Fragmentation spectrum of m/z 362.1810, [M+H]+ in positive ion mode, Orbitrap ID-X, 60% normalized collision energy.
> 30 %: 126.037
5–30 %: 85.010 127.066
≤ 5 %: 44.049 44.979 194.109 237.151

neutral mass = 361.1736
precursor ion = C18H25FN5S+
fragments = 237.151 C12H18FN4+, 194.109 C10H13FN3+, 127.066 C6H8FN2+, 126.037 C6H8NS+
formula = C18H24FN5S
rdbe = 9
groups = tertiary amine; aniline nitrogen; pyrrolidine; thiazole; pyrimidine; aryl fluoride
smiles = N1(c2ncnc(CC)c2F)CC2CN(Cc3sc(C)nc3C)CC2C1
